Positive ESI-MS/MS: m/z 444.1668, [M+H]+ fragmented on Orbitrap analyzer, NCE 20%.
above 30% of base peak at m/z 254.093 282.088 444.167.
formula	C24H21N5O4
rdbe	17
smiles	O=c1c2cc(-c3cccc(OC)c3)nn2ccn1Cc1nc(-c2cccc(OCC)c2)no1
name	5-{[3-(3-ETHOXYPHENYL)-1,2,4-OXADIAZOL-5-YL]METHYL}-2-(3-METHOXYPHENYL)-4H,5H-PYRAZOLO[1,5-A]PYRAZIN-4-ONE
